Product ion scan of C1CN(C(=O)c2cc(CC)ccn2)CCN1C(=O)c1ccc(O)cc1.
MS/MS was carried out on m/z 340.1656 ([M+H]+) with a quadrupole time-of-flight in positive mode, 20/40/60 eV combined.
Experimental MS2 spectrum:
65.0386 | 4; 77.0385 | 2; 79.0542 | 3; 93.0338 | 21; 106.0656 | 31; 121.0289 | 93; 133.0765 | 12; 134.0606 | 4; 177.1027 | 46; 202.1340 | 8; 220.1449 | 100; 340.1664 | 38
CCS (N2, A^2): 181.1
